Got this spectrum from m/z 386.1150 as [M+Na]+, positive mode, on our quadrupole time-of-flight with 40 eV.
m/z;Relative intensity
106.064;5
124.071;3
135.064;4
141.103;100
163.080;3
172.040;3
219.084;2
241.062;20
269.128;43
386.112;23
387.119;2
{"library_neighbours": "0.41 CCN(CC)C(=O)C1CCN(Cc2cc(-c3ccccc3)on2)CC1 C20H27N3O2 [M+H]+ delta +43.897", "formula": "C17H21N3O4S", "rdbe": "9", "smiles": "CS(=O)(=O)NCC1CCCCN1C(=O)c1cc(-c2ccccc2)on1"}
